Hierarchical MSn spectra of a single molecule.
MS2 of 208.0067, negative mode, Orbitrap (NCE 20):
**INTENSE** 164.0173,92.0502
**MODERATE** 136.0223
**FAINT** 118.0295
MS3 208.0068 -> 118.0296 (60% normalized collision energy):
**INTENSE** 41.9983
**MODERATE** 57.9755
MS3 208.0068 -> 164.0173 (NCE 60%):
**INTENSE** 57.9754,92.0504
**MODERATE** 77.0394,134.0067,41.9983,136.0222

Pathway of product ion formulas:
C9H6NO3S- -(CO2)-> C8H6NOS-
ADDUCT: [M-H]-
FORMULA: C9H7NO3S
SMILES: O=C(O)Cn1sc(=O)c2ccccc21
